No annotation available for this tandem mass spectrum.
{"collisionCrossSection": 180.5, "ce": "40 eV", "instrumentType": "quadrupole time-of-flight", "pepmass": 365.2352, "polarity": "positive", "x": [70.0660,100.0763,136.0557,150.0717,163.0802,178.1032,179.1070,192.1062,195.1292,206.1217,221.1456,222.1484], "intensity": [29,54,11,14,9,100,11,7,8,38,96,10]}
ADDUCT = [M+H]+
FORMULA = C19H29FN4O2
SMILES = COC1CNC(C(=O)NC(C)c2cc(F)ccc2N2CCN(C)CC2)C1
